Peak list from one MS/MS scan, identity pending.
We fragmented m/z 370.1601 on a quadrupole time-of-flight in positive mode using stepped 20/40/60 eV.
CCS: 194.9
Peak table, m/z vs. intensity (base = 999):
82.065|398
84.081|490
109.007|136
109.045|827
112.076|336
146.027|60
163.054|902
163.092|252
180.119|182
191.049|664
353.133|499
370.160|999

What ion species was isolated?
[M+H]+
Which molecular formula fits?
C17H24FN3O3S
2D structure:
C1CC(C(=O)NC2CCC(c3ccc(F)cc3)C2)CCN1S(N)(=O)=O
